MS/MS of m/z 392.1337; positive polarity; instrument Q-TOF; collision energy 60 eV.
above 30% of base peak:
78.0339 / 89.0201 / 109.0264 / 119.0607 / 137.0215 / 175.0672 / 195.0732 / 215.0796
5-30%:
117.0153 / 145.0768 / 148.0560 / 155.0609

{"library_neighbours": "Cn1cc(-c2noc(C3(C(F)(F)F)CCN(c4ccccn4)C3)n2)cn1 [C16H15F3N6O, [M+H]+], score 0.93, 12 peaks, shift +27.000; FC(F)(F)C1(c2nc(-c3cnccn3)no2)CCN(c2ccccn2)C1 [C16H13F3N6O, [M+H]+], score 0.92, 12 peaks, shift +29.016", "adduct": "[M+H]+", "candidate_formulas": "C18H16F3N5O2 (+2.1 ppm), C17H24Cl2FN3O2 (+8.9 ppm), C10H17F4N7O5 (+9.4 ppm); 125 CHNOPSFCl formulas within 10 ppm", "formula": "C18H16F3N5O2", "smiles": "COc1ncccc1-c1noc(C2(C(F)(F)F)CCN(c3ccccn3)C2)n1"}
